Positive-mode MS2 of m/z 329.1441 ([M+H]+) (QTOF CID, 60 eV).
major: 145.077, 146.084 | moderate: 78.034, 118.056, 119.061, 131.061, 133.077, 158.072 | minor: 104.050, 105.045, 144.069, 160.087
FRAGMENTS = 146.084 C9H10N2+; 145.077 C9H9N2+; 131.061 C8H7N2+
FORMULA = C17H20N4OS
SMILES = C1CCCCC1c1nnc(SCc2c(C)nc3ccccn23)o1
NAME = 2-cyclohexyl-5-[({2-methylimidazo[1,2-a]pyridin-3-yl}methyl)sulfanyl]-1,3,4-oxadiazole
